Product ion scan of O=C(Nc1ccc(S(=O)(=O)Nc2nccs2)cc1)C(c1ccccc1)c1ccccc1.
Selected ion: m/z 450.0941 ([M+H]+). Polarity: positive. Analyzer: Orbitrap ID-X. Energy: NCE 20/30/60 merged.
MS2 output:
|m/z|rel. int.|Ion|
|-----|-----|-----|
|65.038|42||
|92.049|365|C6H6N+|
|100.009|68|C3H4N2S+|
|101.017|67|C3H5N2S+|
|105.033|54|C7H5O+|
|108.044|411||
|110.060|43||
|140.016|184|C6H6NOS+|
|156.011|776|C6H6NO2S+|
|165.070|66|C13H9+|
|167.085|999|C13H11+|
|168.093|50|C13H12+|
|211.075|41||
|286.123|234|C20H16NO+|
|350.084|270|C20H16NO3S+|
|450.093|309|C23H20N3O3S2+|
